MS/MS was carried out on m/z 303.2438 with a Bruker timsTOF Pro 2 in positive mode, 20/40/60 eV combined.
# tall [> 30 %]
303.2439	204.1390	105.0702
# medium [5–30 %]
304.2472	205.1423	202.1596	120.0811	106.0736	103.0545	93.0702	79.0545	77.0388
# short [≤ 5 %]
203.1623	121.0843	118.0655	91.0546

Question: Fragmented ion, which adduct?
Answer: [M+H]+
Question: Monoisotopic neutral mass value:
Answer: 302.2358
Question: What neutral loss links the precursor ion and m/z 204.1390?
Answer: C6H13N
Question: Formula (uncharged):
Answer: C19H30N2O
Question: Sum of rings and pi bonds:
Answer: 6
Question: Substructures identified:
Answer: alcohol, secondary amine, tertiary amine, benzene ring, piperidine
Question: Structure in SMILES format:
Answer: c1cccc(CN2CCC(O)CC2)c1CNC(C)C1CCC1
